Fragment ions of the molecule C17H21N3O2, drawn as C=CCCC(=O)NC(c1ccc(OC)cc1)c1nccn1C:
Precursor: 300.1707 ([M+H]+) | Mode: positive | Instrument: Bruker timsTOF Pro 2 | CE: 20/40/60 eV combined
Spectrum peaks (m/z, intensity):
83.061 20
132.069 49
136.076 21
155.061 87
157.077 221
158.084 145
170.084 235
185.072 90
186.079 240
201.103 999
300.171 34
